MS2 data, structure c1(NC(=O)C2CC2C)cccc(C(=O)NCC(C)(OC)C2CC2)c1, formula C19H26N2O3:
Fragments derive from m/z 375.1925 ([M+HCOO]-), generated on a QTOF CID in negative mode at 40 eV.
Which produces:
92.0496, 4; 174.0922, 23; 215.1195, 8; 247.1449, 30; 297.1604, 25; 329.1871, 100
Collision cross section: 196.9
